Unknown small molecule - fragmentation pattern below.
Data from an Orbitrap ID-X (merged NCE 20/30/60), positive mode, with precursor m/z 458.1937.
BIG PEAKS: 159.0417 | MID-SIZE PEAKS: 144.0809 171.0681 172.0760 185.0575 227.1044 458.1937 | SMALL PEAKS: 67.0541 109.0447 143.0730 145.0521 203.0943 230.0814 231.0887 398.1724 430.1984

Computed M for [M+H]+: 458.1937 - 1.0073 = 457.1864
Mass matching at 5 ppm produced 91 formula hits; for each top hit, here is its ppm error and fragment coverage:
C26H26F3NO3 -0.1 ppm, 100%
C21H32NO8P -0.3 ppm, 99%
C24H23N7O3 +0.4 ppm, 99%
C21H32FN3O3S2 -1.1 ppm, 100%
C16H27N9O5S +1.8 ppm, 99%
Both C26H26F3NO3 and C21H32FN3O3S2 annotate the same product ions, yet the formula is C26H26F3NO3 (-0.1 ppm, RDBE 13).
Key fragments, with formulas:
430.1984 C25H27F3NO2+, loss of carbon monoxide (CO)
398.1724 C24H23F3NO+, loss of acetic acid (C2H4O2)
231.0887 C13H13NO3+, loss of C13H14F3
227.1044 C13H14F3+, loss of C13H13NO3
185.0575 C10H8F3+, loss of C16H19NO3
172.0760 C11H10NO+, loss of C15H17F3O2
171.0681 C11H9NO+, loss of C15H18F3O2
159.0417 C8H6F3+, loss of C18H21NO3
144.0809 C10H10N+, loss of C16H17F3O3
Fragment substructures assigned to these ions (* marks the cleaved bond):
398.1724 *C1CCc2c1[nH]c1ccc(OCc3ccc(C4CCCC4)c(C(F)(F)F)c3)cc21
231.0887 *Oc1ccc2[nH]c3c(c2c1)CCC3CC(=O)O
227.1044 *Cc1ccc(C2CCCC2)c(C(F)(F)F)c1
172.0760 *Oc1ccc2[nH]c3c(c2c1)CCC3*
Identification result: Etrasimod (C26H26F3NO3) with SMILES O=C(O)CC1CCc2c1[nH]c1ccc(OCc3ccc(C4CCCC4)c(C(F)(F)F)c3)cc21.
